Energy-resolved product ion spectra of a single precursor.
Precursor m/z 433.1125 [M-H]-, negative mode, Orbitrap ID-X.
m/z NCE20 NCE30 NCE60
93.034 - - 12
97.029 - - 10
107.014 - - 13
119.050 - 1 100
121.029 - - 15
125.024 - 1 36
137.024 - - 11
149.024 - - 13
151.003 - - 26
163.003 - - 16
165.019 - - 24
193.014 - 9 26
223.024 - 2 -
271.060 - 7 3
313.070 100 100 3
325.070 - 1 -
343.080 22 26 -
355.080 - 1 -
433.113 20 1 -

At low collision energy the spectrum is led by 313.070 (C17H13O6-); at high energy, 119.050 (C8H7O-) takes over.
fragments	343.080 C18H15O7-; 313.070 C17H13O6-; 193.014 C9H5O5-; 165.019 C8H5O4-; 163.003 C8H3O4-; 151.003 C7H3O4-; 149.024 C8H5O3-; 137.024 C7H5O3-
formula	C21H22O10
name	Naringenin-6-C-glucoside
smiles	O=C1CC(c2ccc(O)cc2)Oc2cc(O)c(C3OC(CO)C(O)C(O)C3O)c(O)c21
